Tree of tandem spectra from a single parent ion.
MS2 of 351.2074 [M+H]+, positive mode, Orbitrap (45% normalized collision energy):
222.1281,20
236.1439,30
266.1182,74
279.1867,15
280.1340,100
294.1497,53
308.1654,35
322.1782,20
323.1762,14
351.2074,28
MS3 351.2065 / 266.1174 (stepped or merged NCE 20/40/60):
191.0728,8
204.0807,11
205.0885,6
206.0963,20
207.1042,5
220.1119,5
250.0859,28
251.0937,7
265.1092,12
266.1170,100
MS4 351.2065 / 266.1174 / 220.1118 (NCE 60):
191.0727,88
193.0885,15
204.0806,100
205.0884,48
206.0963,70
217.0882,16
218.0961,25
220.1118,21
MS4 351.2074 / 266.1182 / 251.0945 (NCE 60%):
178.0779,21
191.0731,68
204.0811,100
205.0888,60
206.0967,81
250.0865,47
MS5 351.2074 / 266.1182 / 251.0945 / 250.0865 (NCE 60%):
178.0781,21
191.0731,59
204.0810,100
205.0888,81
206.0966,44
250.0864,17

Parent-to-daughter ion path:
C22H27N2O2+, minus C5H11N gives C17H16NO2+, minus CH2O2 gives C16H14N+
C22H27N2O2+, minus C5H11N gives C17H16NO2+, minus CH3 gives C16H13NO2+, minus H gives C16H12NO2+
Q: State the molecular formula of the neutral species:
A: C22H26N2O2
Q: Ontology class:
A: Eburnan-type alkaloids
Q: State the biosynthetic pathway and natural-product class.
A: Alkaloids / Tryptophan alkaloids / Aspidosperma type
Q: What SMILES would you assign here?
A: CCOC(=O)C1=CC2(CC)CCCN3CCc4c(n1c1ccccc41)C32
Q: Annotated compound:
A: vinpocetine
Q: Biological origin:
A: Catharanthus roseus
